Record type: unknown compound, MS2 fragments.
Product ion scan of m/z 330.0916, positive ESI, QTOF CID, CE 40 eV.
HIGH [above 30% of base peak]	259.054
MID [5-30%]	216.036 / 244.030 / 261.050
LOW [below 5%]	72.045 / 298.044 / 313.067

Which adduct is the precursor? [M+H]+. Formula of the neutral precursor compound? C16H15N3O3S. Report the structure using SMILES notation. COc1ccc(-c2cc3ncn(CCC(N)=O)c(=O)c3s2)cc1.
